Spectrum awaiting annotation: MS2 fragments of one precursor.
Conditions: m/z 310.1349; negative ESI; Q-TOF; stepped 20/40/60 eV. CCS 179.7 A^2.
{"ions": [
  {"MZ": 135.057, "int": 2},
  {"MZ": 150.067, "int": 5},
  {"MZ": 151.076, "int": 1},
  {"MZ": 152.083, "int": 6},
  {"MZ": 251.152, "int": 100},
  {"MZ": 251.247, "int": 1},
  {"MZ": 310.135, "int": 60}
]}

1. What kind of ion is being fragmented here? [M-H]-
2. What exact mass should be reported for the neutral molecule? 311.1416
3. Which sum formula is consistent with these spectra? C13H21N5O2S
4. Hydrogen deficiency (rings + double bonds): 6
5. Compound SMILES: CCN(CC)C(=O)N1CCC(C(=O)Nc2nncs2)CC1
